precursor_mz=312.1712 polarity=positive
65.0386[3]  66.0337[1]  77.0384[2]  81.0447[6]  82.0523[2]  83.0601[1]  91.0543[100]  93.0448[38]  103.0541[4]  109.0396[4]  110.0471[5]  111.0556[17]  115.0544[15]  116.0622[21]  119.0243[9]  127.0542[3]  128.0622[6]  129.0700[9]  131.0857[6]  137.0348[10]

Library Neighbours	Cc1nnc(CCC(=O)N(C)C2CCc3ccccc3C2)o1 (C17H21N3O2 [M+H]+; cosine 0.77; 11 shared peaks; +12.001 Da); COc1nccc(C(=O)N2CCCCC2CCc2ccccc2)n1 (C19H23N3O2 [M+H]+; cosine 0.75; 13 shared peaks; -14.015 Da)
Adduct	[M+H]+
Neutral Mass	311.1634
Formula	C18H21N3O2
Diagnostic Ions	91.0543 = benzyl/tropylium
Smiles	CCOc1ncccc1NC(=O)NC(c1ccccc1)C1CC1
Instrument	Bruker timsTOF Pro 2
Collision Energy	60 eV
Ccs	175.4
